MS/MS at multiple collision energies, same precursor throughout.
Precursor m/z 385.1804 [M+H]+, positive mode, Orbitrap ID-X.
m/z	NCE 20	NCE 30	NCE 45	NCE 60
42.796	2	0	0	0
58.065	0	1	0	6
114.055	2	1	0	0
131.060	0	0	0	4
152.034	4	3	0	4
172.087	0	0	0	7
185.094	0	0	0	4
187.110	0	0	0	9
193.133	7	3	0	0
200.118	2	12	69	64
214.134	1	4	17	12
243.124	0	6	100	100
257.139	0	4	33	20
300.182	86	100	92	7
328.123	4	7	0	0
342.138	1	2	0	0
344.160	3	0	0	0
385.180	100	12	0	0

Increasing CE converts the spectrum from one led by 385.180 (C19H25N6OS+) to one led by 243.124 (C13H15N4O+).
{"fragments": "300.182 C16H22N5O+, 257.139 C14H17N4O+, 243.124 C13H15N4O+, 214.134 C13H16N3+, 200.118 C12H14N3+", "formula": "C19H24N6OS", "smiles": "CN1CC(c2ccnc(N3CCCC3)n2)C2(C1)CN(C(=O)c1nccs1)C2", "name": "6-methyl-8-[2-(pyrrolidin-1-yl)pyrimidin-4-yl]-2-(1,3-thiazole-2-carbonyl)-2,6-diazaspiro[3.4]octane"}
